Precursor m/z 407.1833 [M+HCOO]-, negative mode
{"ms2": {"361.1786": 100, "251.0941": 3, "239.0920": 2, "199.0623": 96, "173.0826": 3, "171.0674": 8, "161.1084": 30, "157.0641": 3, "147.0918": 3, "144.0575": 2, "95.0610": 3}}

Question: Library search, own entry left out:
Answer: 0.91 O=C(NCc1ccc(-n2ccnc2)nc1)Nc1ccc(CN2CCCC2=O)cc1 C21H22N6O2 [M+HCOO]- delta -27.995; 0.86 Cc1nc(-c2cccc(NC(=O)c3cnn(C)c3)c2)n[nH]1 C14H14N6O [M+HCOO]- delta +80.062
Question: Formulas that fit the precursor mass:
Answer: C12H23F5N6O (-0.7 ppm), C20H22N6O (-1.1 ppm), C18H31ClO5 (-2.5 ppm), C19H26N2O5 (+2.6 ppm), C19H35ClS2 (-4.9 ppm); 55 CHNOPSFCl formulas within 10 ppm
Question: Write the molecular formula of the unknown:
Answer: C20H22N6O
Question: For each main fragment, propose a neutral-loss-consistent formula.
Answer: 361.1786 C20H21N6O-; 251.0941 C14H11N4O-; 199.0623 C10H7N4O-; 171.0674 C9H7N4-; 161.1084 C10H13N2-
Question: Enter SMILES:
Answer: Cn1nccc1C12CCC(C1)C2C(=O)NCc1cccc(-c2nnc[nH]2)c1
Question: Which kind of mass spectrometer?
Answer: Bruker timsTOF Pro 2
Question: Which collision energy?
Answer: 40 eV
Question: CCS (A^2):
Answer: 198.4
